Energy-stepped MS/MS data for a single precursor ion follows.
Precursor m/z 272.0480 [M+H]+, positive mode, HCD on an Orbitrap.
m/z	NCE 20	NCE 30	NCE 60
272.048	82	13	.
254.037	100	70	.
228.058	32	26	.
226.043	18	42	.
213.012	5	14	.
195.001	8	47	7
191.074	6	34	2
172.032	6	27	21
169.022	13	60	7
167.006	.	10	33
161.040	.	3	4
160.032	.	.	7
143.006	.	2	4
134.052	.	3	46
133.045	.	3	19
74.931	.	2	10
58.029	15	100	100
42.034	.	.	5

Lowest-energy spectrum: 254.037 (C12H10ClFNO2+) on top. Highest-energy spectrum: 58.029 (C2H4NO+) on top.
FORMULA: C12H11ClFNO3
NAME: 2-(4-chloro-3-fluorophenyl)-1-methyl-5-oxopyrrolidine-3-carboxylic acid
SMILES: N1(C)C(=O)CC(C(=O)O)C1c1ccc(Cl)c(F)c1
